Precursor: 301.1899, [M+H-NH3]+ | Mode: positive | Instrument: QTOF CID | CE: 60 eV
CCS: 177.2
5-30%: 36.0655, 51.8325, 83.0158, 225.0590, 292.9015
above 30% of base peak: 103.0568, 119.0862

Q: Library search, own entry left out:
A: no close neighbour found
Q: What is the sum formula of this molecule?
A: C18H27N3O2
Q: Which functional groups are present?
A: amide; urea; benzene ring; pyrrolidine
Q: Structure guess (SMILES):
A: CC(NC(N)=O)C(=O)N1CCC(Cc2ccc(C(C)C)cc2)C1
Q: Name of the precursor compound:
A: [(2S)-1-oxo-1-(3-{[4-(propan-2-yl)phenyl]methyl}pyrrolidin-1-yl)propan-2-yl]urea
